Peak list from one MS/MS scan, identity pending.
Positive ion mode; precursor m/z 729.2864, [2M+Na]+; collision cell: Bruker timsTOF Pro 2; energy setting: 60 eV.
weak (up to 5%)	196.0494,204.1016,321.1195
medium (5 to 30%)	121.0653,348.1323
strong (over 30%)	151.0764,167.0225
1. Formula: C18H19N5O3
2. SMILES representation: COc1ccc(CN(C)C(=O)c2ccccc2-n2cnnn2)c(OC)c1
3. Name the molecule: N-[(2,4-dimethoxyphenyl)methyl]-N-methyl-2-(1H-1,2,3,4-tetrazol-1-yl)benzamide
